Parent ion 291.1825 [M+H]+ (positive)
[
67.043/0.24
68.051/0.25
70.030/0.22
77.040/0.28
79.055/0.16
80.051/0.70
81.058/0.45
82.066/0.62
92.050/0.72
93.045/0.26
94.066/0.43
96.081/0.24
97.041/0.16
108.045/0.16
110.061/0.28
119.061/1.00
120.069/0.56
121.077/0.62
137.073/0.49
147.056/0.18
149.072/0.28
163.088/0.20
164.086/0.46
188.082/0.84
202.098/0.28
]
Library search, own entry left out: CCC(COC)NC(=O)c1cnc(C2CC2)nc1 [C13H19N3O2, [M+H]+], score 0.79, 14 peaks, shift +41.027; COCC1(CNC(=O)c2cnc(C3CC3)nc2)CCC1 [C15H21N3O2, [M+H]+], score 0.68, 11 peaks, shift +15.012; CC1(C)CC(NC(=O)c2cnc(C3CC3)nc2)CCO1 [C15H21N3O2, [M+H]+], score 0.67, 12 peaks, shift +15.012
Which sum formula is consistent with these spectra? C15H22N4O2
Inferred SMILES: CCC(NC(=O)c1cnc(C2CC2)nc1)(C(N)=O)C(C)C
Instrument: Bruker timsTOF Pro 2
Collision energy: 60 eV
Collision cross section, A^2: 176.4
